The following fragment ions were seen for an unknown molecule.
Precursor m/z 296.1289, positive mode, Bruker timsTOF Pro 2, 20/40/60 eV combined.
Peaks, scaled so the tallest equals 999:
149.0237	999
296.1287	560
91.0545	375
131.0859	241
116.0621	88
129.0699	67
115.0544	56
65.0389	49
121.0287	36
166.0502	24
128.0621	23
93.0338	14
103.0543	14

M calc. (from [M+H]+): 296.1289 - 1.0073 = 295.1216 Da
Even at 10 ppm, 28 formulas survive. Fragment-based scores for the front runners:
C15H18FNO4 -1.2 ppm, 100%
C18H17NO3 +2.6 ppm, 100%
C16H19F2NS +3.4 ppm, 97%
C15H21NO3S -8.8 ppm, 100%
Rather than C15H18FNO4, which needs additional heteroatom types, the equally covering C18H17NO3 is selected (+2.6 ppm, RDBE 11).
Annotated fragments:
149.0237 C8H5O3+, loss of C10H13N
131.0859 C10H11+, loss of C8H7NO3
129.0699 C10H9+, loss of C8H9NO3
116.0621 C9H8+, loss of C9H10NO3
91.0545 C7H7+, loss of C11H11NO3; benzyl/tropylium
Possible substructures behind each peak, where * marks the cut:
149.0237 *C(=O)c1cccc2c1OCO2
131.0859 *CC1Cc2ccccc2C1
129.0699 *CC1Cc2ccccc2C1
116.0621 *C1Cc2ccccc2C1
The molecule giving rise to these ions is O=C(NCC1Cc2ccccc2C1)c1cccc2c1OCO2 (C18H17NO3).
